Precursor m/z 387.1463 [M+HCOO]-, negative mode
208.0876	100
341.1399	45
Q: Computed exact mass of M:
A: 342.1481
Q: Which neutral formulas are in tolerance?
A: C21H18N4O (+0.1 ppm), C11H16F2N10O (+1.3 ppm), C11H24F2N6S2 (+2.6 ppm), C11H27N4O4PS (-2.8 ppm); 28 CHNOPSFCl formulas within 5 ppm
Q: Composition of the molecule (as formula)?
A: C21H18N4O
Q: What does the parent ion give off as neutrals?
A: CH2O2 (formic acid from the adduct) to 341.1399
Q: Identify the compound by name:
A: 1-BENZYL-3-{2-PHENYLIMIDAZO[1,2-A]PYRIDIN-3-YL}UREA
Q: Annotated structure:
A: c1ccccc1-c1nc2ccccn2c1NC(=O)NCc1ccccc1
Q: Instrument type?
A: Orbitrap ID-X, MSn scans merged into one pseudo-MS2
Q: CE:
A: stepped or merged NCE 15/20/40/60
